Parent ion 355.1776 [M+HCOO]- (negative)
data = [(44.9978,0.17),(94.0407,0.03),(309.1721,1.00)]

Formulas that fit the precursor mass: C18H22N4O (+0.1 ppm), C10H24ClFN8 (-0.8 ppm), C13H22F4N4 (+4.3 ppm); 10 CHNOPSFCl formulas within 5 ppm
Neutral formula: C18H22N4O
What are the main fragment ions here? 309.1721 C18H21N4O-; 94.0407 C4H4N3-
What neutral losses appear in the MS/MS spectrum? CH2O2 (formic acid from the adduct) to 309.1721
How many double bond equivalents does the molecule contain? 10
What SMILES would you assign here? CC(C)(C)c1ccc(C(=O)N2CC(Nc3ccncn3)C2)cc1
What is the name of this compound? N-[1-(4-tert-butylbenzoyl)azetidin-3-yl]pyrimidin-4-amine
Instrument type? Orbitrap ID-X
Collision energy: NCE 20%
